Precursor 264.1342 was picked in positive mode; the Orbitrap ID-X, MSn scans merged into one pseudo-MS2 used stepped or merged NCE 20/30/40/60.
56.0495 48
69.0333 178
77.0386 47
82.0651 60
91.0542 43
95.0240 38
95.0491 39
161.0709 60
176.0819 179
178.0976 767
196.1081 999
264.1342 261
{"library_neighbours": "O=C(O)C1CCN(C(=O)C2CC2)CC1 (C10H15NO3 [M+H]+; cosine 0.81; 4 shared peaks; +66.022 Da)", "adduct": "[M+H]+", "formula": "C13H17N3O3", "precursor_ion": "C13H18N3O3+", "fragments": "196.1081 C9H14N3O2+, 178.0976 C9H12N3O+, 176.0819 C9H10N3O+", "smiles": "O=C(O)c1cc(C2CCN(C(=O)C3CC3)CC2)[nH]n1"}
